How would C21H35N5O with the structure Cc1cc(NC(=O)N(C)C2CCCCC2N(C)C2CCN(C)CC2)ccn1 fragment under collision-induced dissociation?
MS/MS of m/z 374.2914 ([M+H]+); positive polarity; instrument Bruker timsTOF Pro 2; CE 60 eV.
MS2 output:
70.065;11% (C4H8N+), 79.055;3% (C6H7+), 81.070;8% (C6H9+), 98.097;19% (C6H12N+), 109.077;6% (C6H9N2+), 112.113;19% (C7H14N+), 135.056;100% (C7H7N2O+)
Ion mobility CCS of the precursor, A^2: 195.9
